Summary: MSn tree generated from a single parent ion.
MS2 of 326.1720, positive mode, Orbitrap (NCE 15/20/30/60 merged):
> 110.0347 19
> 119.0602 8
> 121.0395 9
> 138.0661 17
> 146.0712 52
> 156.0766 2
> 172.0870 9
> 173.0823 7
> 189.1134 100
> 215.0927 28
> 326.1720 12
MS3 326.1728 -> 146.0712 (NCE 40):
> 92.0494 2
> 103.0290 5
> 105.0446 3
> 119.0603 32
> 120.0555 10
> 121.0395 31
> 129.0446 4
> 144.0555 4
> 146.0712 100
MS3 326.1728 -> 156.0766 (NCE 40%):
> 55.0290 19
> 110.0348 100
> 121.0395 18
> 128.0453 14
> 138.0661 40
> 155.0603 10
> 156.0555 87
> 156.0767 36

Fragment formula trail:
C16H20N7O+ -(C8H12N4O)-> C8H8N3+
1. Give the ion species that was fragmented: [M+H]+
2. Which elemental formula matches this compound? C16H19N7O
3. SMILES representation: CCn1cc(NC(=O)N2CCN(c3ccc(C#N)cn3)CC2)cn1
4. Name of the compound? 4-(5-cyanopyridin-2-yl)-N-(1-ethyl-1H-pyrazol-4-yl)piperazine-1-carboxamide
